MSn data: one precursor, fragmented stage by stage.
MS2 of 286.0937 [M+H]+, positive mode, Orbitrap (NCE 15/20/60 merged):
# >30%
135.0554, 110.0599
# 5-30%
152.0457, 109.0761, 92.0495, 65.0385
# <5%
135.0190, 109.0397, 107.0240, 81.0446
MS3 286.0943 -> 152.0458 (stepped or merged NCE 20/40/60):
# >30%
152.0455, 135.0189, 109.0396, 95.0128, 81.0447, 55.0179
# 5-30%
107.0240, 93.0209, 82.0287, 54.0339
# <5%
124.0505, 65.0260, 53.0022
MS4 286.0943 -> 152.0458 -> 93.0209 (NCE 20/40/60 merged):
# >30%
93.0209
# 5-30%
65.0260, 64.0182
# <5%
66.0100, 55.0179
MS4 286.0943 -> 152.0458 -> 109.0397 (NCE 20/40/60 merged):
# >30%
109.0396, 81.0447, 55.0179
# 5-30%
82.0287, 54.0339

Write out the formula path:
C13H12N5O3+ -(C7H6N2O)-> C6H6N3O2+ -(CHNO)-> C5H5N2O+
Empirical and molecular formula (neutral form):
C13H11N5O3
Give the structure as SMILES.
c1(NC(=O)NCc2ccccn2)nnc(-c2ccco2)o1
